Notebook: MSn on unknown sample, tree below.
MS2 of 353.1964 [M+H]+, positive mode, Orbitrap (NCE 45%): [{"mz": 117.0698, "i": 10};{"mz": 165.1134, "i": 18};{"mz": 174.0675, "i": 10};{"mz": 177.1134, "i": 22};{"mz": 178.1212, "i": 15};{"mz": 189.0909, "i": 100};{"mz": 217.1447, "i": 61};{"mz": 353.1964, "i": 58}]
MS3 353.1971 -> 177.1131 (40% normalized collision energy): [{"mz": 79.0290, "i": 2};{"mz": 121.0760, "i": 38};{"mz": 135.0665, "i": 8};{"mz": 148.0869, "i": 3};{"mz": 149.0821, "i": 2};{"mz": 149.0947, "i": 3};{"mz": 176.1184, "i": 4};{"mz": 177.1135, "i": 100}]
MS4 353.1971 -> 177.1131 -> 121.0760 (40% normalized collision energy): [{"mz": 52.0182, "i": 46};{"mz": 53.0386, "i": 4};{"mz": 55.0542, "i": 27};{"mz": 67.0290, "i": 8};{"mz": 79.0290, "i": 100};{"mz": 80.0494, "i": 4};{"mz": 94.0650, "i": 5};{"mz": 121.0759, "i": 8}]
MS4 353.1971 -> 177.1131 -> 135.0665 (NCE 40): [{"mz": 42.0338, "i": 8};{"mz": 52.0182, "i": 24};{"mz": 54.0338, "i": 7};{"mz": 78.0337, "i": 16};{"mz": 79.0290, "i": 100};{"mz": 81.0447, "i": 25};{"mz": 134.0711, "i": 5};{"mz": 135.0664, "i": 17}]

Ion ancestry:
C20H25N4O2+ -(C11H12O2)-> C9H13N4+ -(C2H4N2)-> C7H9N2+
C20H25N4O2+ -(C11H12O2)-> C9H13N4+ -(C3H6)-> C6H7N4+
What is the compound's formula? C20H24N4O2. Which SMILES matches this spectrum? c1nc(N2CCCC2)cc(N2CCCC2c2ccc3c(c2)OCCO3)n1.
